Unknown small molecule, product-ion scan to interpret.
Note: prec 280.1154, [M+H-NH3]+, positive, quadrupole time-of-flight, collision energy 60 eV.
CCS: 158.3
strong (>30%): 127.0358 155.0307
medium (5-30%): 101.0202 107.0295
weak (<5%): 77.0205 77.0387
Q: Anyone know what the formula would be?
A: C15H18F2N2O2
Q: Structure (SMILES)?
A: Cc1cc(C(=O)N(C)C2(C(N)=O)CCCC2)c(F)cc1F
